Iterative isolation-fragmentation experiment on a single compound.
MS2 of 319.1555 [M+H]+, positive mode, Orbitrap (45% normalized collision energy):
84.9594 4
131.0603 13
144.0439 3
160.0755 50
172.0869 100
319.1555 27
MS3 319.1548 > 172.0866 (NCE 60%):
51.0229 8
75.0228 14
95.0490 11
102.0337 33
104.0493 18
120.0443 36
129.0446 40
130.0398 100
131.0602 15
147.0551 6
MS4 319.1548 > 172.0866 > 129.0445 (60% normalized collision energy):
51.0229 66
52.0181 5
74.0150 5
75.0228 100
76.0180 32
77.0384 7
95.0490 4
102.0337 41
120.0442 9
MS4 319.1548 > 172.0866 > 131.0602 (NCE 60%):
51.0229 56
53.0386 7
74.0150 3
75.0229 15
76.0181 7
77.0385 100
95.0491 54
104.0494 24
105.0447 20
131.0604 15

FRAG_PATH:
C19H19N4O+ -(C9H9NO)-> C10H10N3+ -(C2H5N)-> C8H5N2+
C19H19N4O+ -(C9H9NO)-> C10H10N3+ -(C2H3N)-> C8H7N2+
Formula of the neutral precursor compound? C19H18N4O
Predicted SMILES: O=c1cccc2n1CC1CC2CN(c2cnc3ccccc3n2)C1
